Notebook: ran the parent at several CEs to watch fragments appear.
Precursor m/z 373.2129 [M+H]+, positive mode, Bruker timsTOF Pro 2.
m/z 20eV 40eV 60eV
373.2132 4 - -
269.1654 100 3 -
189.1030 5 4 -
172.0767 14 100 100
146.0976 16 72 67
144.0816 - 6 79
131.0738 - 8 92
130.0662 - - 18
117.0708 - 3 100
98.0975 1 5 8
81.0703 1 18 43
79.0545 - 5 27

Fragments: 269.1654 C17H21N2O+; 172.0767 C11H10NO+; 146.0976 C10H12N+; 144.0816 C10H10N+; 131.0738 C9H9N+; 130.0662 C9H8N+; 81.0703 C6H9+; 79.0545 C6H7+
Formula: C21H28N2O4
Smiles: CCOC(=O)COC1CCC(NC(=O)c2cc3c(C)c(C)ccc3[nH]2)CC1
Name: ethyl 2-{[4-(4,5-dimethyl-1H-indole-2-amido)cyclohexyl]oxy}acetate
